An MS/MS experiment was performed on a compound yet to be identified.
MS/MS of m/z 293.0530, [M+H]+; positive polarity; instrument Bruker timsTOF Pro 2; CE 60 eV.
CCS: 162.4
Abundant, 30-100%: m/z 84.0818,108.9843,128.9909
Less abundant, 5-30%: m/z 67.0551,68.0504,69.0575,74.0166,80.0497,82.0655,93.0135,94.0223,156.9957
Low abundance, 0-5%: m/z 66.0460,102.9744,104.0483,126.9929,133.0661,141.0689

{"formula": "C11H14ClFN2O2S", "smiles": "NCC(NS(=O)(=O)c1cc(F)ccc1Cl)C1CC1"}
